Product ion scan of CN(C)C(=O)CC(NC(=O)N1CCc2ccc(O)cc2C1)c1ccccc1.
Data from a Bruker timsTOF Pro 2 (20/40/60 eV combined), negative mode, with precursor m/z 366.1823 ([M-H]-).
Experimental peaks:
119.0508(35) "C8H7O-"
121.0665(2) "C8H9O-"
146.0616(10) "C9H8NO-"
148.0775(100) "C9H10NO-"
191.0830(56) "C10H11N2O2-"
279.1147(7) "C17H15N2O2-"
366.1819(66) "C21H24N3O3-"
Ion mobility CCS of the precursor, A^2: 190.9
